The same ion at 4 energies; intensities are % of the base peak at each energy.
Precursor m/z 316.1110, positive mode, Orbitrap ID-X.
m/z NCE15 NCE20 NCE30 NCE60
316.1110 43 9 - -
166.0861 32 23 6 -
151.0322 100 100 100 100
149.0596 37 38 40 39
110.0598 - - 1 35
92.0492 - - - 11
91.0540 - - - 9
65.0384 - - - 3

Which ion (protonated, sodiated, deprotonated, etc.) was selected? [M+H]+. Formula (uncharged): C16H17N3O2S. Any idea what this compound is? 2-methoxy-3-methyl-N-[(6-methylpyridin-2-yl)carbamothioyl]benzamide. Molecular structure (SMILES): COc1c(C)cccc1C(=O)NC(=S)Nc1cccc(C)n1.
